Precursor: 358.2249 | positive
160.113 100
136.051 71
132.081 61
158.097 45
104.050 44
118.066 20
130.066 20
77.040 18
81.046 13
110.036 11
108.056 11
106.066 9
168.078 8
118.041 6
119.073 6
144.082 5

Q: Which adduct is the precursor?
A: [M+H]+
Q: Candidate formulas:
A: C18H32ClN3O2 (-1.9 ppm), C19H27N5O2 (+3.2 ppm), C14H25F2N9 (-6.9 ppm); 28 CHNOPSFCl formulas within 10 ppm
Q: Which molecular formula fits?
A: C19H27N5O2
Q: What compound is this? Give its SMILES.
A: COCCn1ccc(NC(=O)N(C)C2CCCN(c3ccccc3)C2)n1
Q: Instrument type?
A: Bruker timsTOF Pro 2
Q: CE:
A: 60 eV
Q: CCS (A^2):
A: 191.5
